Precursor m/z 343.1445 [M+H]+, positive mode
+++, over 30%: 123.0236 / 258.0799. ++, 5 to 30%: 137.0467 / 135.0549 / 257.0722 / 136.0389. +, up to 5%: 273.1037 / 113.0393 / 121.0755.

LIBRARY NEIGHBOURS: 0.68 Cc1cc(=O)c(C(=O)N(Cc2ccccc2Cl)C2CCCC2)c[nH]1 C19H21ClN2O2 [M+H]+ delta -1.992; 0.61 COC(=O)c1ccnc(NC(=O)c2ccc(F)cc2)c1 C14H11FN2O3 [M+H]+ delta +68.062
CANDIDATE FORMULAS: C7H19F5N8S (-0.4 ppm), C19H19FN2O3 (-2.2 ppm), C14H28ClO5P (+2.7 ppm), C17H19ClN6 (+3.7 ppm), C12H25ClFN4O2P (-4.5 ppm); 36 CHNOPSFCl formulas within 5 ppm
FORMULA: C19H19FN2O3
FRAGMENTS: 273.1037 C15H14FN2O2+; 258.0799 C14H11FN2O2+; 257.0722 C14H10FN2O2+; 137.0467 C7H7NO2+; 136.0389 C7H6NO2+; 135.0549 C7H7N2O+; 123.0236 C7H4FO+
SMILES: CN1C(=O)C(C)(C)COc2cc(NC(=O)c3cccc(F)c3)ccc21
INSTRUMENT: Orbitrap ID-X
COLLISION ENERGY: NCE 60%
